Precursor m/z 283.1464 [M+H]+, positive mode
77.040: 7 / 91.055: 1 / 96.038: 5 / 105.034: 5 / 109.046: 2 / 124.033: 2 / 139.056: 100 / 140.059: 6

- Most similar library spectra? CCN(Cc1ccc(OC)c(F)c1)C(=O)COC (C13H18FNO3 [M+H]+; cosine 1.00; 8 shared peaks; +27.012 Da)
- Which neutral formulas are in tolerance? C11H20F2N2O4 (0.0 ppm), C14H19FN2O3 (+4.1 ppm), C10H18N8S (+5.7 ppm); 23 CHNOPSFCl formulas within 10 ppm
- MolecularFormula: C14H19FN2O3
- Write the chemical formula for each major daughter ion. 139.056 C8H8FO+; 96.038 C6H5F+
- For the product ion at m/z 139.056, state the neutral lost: C6H12N2O2
- Present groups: amide; methoxy; tertiary amine; benzene ring; morpholine; aryl fluoride
- Best-matching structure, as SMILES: C1CN(Cc2ccc(OC)c(F)c2)C(C(N)=O)C(C)O1
- Instrument: Bruker timsTOF Pro 2
- Energy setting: 20/40/60 eV combined
- Collision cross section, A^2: 164.3
